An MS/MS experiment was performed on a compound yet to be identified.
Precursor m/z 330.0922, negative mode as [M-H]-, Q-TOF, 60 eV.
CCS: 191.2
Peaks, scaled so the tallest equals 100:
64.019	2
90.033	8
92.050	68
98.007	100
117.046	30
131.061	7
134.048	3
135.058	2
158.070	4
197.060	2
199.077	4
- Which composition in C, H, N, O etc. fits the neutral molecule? C16H17N3O3S
- Functional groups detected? carboxylic acid, amide, pyridine, thiazole
- SMILES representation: c1nc(C(NC(=O)c2ccc(C(=O)O)c(C)n2)C2CC2)sc1C
